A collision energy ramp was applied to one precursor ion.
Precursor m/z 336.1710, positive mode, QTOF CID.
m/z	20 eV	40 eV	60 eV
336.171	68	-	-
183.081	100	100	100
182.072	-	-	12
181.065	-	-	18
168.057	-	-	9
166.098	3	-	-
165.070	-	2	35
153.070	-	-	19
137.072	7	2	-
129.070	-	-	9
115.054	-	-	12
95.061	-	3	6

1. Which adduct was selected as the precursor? [M+H]+
2. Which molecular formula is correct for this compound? C20H21N3O2
3. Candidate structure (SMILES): c1(CNC(=O)CCc2cnn(C)c2)ccc(-c2ccc(O)cc2)cc1
